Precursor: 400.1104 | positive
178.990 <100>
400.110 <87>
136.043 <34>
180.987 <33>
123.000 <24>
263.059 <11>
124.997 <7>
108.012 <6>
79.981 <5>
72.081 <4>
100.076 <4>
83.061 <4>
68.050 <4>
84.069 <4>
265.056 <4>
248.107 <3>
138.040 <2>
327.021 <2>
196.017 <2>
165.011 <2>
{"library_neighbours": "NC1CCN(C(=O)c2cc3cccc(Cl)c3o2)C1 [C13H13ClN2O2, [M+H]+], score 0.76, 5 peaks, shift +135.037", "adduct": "[M+H]+", "neutral_mass": "399.1020", "formula": "C17H22ClN3O4S", "fragments": "178.990 C9H4ClO2+, 136.043 C4H10NO2S+, 123.000 C7H4Cl+", "groups": "amide, sulfonamide, benzene ring, piperazine, furan, aryl chloride", "smiles": "CCN(CC)S(=O)(=O)N1CCN(C(=O)c2cc3cc(Cl)ccc3o2)CC1", "instrument": "Bruker timsTOF Pro 2", "collision_energy": "stepped 20/40/60 eV", "ccs": "192.6"}
